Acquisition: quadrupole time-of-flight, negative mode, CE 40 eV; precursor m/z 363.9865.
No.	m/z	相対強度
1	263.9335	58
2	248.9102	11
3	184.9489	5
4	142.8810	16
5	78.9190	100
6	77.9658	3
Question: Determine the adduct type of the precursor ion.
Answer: [M-H]-
Question: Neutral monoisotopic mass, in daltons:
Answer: 364.9933
Question: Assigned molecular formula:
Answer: C12H16BrNO5S
Question: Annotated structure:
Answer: COc1ccc(S(=O)(=O)NC(C(=O)O)C(C)C)c(Br)c1
